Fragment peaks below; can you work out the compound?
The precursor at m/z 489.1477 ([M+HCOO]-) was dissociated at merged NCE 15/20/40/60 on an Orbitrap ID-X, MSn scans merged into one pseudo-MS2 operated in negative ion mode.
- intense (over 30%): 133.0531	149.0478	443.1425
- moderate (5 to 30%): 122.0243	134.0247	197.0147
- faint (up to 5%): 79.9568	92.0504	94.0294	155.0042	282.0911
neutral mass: 444.1501
fragments: 443.1425 C18H27N4O5S2-; 282.0911 C12H16N3O3S-; 133.0531 C8H7NO-; 92.0504 C6H6N-
formula: C18H28N4O5S2
groups: amide, sulfonamide, benzene ring, piperazine
smiles: C1CCCCCN1S(=O)(=O)N1CCN(S(=O)(=O)c2ccc(NC(C)=O)cc2)CC1
